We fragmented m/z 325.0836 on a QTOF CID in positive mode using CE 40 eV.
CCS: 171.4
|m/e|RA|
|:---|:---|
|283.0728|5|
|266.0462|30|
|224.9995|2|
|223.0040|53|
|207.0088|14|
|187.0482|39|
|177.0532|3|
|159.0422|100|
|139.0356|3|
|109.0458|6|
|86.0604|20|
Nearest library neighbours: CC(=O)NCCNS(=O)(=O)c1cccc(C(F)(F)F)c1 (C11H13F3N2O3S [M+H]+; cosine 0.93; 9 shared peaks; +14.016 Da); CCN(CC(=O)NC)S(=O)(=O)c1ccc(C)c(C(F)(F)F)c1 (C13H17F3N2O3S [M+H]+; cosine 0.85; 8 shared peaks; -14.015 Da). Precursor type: [M+H]+. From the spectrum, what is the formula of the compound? C12H15F3N2O3S. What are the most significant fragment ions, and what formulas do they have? 266.0462 C10H11F3NO2S+; 223.0040 C8H6F3O2S+; 207.0088 C8H6F3OS+; 159.0422 C8H6F3+; 86.0604 C4H8NO+. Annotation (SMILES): CC(=O)NCCNS(=O)(=O)c1ccc(C)c(C(F)(F)F)c1.
